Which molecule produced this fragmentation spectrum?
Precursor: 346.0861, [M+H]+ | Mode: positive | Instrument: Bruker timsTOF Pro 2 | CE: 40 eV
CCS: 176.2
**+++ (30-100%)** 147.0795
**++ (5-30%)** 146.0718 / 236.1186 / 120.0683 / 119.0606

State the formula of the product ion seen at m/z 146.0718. C8H8N3+
m/z 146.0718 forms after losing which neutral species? C8H8O4S
Chemical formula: C16H15N3O4S
Rings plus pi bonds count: 11
What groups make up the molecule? carboxylic acid, aniline nitrogen, sulfonamide, benzene ring, pyrazole
Which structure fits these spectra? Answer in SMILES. Cc1cc(NS(=O)(=O)c2ccc(CC(=O)O)cc2)cc2[nH]ncc12
